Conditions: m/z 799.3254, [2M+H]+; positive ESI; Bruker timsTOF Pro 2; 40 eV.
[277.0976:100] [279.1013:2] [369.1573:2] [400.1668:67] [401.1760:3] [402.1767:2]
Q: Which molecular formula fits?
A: C24H21N3O3
Q: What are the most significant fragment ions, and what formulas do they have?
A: 400.1668 C24H22N3O3+, 277.0976 C17H13N2O2+
Q: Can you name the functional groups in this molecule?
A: amide; methoxy; benzene ring; indole
Q: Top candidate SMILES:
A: c1cccc2[nH]cc(CC(=O)Nc3ccc(C(=O)Nc4ccccc4OC)cc3)c12
